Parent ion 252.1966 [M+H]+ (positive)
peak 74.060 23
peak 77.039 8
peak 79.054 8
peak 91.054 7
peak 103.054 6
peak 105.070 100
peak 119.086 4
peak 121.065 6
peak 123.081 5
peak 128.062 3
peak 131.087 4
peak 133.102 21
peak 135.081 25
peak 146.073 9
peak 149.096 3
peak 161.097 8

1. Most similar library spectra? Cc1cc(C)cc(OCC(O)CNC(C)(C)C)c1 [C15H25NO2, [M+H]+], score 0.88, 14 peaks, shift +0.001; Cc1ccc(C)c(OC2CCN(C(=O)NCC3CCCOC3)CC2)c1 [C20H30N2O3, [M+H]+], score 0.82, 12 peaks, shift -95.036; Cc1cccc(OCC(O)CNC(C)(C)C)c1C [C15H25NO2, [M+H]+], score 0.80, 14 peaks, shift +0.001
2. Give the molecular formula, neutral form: C15H25NO2
3. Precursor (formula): C15H26NO2+
4. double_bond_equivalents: 4
5. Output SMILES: Cc1cccc(C)c1OCC(O)CNC(C)(C)C
6. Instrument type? Bruker timsTOF Pro 2
7. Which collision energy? 40 eV
8. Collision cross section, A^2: 160.0
